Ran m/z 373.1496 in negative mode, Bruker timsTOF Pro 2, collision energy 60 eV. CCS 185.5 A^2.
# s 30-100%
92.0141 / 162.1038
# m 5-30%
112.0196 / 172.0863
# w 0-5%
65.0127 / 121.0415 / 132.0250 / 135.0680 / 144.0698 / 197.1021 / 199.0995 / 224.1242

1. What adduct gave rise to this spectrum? [M+HCOO]-
2. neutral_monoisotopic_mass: 328.1511
3. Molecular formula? C15H19F3N4O
4. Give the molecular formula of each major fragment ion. 172.0863 C10H10N3-; 162.1038 C9H12N3-; 112.0196 C8H2N-; 92.0141 C5H2NO-; 65.0127 C3HN2-
5. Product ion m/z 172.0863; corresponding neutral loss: C6H10F3NO3
6. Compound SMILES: Cc1nc2c(c(N3CC(C(N)=O)C(C(F)(F)F)C3)n1)CCCC2
